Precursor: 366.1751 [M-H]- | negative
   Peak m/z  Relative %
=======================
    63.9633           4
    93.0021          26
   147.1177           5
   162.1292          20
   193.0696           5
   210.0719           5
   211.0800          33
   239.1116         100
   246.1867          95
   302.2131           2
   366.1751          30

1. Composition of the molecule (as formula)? C19H29NO4S
2. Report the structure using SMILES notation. Cc1ccc(C(C)(C)C)cc1S(=O)(=O)C(C)C(=O)NCC1CCCO1
3. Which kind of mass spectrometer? Bruker timsTOF Pro 2
4. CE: 20/40/60 eV combined
5. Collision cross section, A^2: 190.2
